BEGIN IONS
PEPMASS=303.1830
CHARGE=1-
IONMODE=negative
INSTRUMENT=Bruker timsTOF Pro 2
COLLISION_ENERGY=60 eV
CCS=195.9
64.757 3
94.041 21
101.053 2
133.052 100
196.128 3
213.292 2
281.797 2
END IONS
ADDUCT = [M-H]-
FORMULA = C16H24N4O2
SMILES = CC(C(=O)Nc1cncnc1N1CCCC1)C1CCOCC1
